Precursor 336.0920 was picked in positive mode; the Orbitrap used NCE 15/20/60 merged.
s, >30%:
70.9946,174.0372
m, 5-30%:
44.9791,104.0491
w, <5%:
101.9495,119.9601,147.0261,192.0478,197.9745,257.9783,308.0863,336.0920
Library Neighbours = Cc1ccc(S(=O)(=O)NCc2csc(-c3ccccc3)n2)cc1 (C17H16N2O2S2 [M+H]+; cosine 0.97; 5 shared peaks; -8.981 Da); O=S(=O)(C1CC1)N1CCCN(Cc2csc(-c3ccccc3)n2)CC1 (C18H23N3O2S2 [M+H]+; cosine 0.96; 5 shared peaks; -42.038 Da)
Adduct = [M+H]+
Neutral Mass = 335.0841
Formula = C17H13N5OS
Fragments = 174.0372 C10H8NS+
Smiles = c1ccc(-c2nc(COc3cccc(-n4cnnn4)c3)cs2)cc1
